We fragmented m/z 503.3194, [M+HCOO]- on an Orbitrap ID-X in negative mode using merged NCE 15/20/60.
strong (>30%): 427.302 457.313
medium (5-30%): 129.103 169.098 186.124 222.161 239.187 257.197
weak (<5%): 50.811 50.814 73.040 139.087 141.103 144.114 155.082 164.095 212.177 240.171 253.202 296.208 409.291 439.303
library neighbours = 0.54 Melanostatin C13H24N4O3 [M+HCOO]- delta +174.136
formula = C21H42N6O5
precursor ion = C22H43N6O7-
fragments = 457.313 C21H41N6O5-; 427.302 C20H39N6O4-; 257.197 C12H25N4O2-; 239.187 C12H23N4O-; 222.161 C12H20N3O-; 186.124 C8H16N3O2-; 169.098 C8H13N2O2-; 129.103 C6H13N2O-
name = LSKL, Inhibitor of Thrombospondin (TSP-1)
smiles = CC(C)CC(N)C(=O)NC(CO)C(=O)NC(CCCCN)C(=O)NC(CC(C)C)C(N)=O
